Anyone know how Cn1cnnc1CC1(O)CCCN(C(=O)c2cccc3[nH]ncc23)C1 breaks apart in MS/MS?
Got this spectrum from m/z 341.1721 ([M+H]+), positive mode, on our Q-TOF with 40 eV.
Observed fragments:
strong (>30%): 145.0407 [C8H5N2O+]
medium (5-30%): 96.0815 [C6H10N+] 117.0456 [C7H5N2+] 179.1299 [C9H15N4+]
weak (<5%): 90.0348 98.0719 [C4H8N3+] 150.1030 [C8H12N3+] 323.1618 [C17H19N6O+]
